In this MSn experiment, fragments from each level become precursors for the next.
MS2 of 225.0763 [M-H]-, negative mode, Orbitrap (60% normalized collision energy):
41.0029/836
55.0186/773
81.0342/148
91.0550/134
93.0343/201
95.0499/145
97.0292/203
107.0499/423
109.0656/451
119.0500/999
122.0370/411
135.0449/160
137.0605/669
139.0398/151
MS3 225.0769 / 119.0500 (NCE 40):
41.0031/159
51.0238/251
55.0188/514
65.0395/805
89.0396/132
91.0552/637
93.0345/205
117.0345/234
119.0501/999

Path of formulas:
C11H13O5-, minus C3H6O4 gives C8H7O-
So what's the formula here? C11H14O5. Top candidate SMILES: Cc1c(O)c2c(oc1=O)C(C)(O)C(C)OC2.
